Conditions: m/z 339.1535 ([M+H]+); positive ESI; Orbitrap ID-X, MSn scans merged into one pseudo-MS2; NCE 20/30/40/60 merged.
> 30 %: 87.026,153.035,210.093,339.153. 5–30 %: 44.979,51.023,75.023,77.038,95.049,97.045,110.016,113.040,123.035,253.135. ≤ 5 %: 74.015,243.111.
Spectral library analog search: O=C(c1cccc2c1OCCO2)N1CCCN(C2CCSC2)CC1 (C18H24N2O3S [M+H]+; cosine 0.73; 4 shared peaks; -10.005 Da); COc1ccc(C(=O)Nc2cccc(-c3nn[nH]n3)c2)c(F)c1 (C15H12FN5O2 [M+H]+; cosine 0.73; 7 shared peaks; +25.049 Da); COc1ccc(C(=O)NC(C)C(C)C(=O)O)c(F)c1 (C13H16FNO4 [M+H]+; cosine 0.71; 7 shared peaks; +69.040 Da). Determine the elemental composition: C17H23FN2O2S. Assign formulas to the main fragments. 210.093 C11H13FNO2+, 153.035 C8H6FO2+, 87.026 C4H7S+. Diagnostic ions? 77.038 = phenyl. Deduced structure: COc1ccc(C(=O)N2CCCN(C3CCSC3)CC2)cc1F.
